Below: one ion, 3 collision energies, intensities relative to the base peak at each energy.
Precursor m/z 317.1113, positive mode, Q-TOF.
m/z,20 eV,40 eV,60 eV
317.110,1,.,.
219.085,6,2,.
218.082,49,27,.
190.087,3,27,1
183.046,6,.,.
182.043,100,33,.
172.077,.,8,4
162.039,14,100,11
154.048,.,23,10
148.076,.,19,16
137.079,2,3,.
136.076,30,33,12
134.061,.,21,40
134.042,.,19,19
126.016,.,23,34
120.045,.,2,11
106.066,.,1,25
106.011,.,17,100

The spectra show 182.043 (C6H7F3NO2+) as the strongest signal at low energy, with 106.011 (C3H2F2NO+) taking its place at high energy.
Fragmented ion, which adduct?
[M+H]+
Interpreted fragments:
218.082 C12H12NO3+; 190.087 C11H12NO2+; 182.043 C6H7F3NO2+; 154.048 C5H7F3NO+; 148.076 C9H10NO+; 134.042 C5H6F2NO+; 126.016 C3H3F3NO+; 120.045 C7H6NO+
Composition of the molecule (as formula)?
C14H15F3N2O3
SMILES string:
O=C(CCC(=O)N1CCOc2ccccc21)NCC(F)(F)F
Title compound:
4-(3,4-dihydro-2H-1,4-benzoxazin-4-yl)-4-oxo-N-(2,2,2-trifluoroethyl)butanamide
